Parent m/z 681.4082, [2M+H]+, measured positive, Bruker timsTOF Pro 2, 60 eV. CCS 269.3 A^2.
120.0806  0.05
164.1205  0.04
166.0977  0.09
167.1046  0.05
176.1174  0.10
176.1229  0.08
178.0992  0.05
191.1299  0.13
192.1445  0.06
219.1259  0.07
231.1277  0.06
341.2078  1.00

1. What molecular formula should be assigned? C18H24N6O
2. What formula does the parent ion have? C36H49N12O2+
3. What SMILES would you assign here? CCc1nnc(C)cc1C(=O)N1CCCC1c1ccc(N(C)C)nn1
